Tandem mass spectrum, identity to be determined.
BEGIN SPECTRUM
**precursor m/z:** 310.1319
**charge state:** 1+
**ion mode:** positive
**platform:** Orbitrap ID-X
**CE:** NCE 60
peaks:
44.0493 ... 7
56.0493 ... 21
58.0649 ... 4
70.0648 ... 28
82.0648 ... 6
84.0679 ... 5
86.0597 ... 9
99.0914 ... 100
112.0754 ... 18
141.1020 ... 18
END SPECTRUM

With [M+H]+ as the ion type, we get M = 310.1319 - 1.0073 = 309.1246.
Mass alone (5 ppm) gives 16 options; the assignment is C15H20ClN3O2, error +0.7 ppm, RDBE 7.
Assign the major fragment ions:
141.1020 C7H13N2O+, loss of C8H8ClNO
112.0754 C6H10NO+, loss of C9H11ClN2O
99.0914 C5H11N2+, loss of C10H10ClNO2
70.0648 C4H8N+, loss of C11H13ClN2O2
56.0493 C3H6N+, loss of C12H15ClN2O2
Substructures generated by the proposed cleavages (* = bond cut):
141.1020 *CN1CCN(C(C)=O)CC1
112.0754 *CCN(CC*)C(C)=O
99.0914 *CN1CCN(*)CC1
All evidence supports C15H20ClN3O2 with the connectivity CC(=O)N1CCN(CC(=O)Nc2cc(Cl)ccc2C)CC1.
